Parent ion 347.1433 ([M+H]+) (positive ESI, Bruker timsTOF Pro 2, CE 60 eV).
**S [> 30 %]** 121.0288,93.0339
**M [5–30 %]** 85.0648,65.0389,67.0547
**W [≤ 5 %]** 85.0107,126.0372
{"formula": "C18H22N2O3S", "groups": "amide; benzene ring; thiazole", "name": "N-[2-(2-methyl-1,3-thiazol-4-yl)ethyl]-4-[(oxolan-2-yl)methoxy]benzamide", "smiles": "Cc1nc(CCNC(=O)c2ccc(OCC3CCCO3)cc2)cs1"}
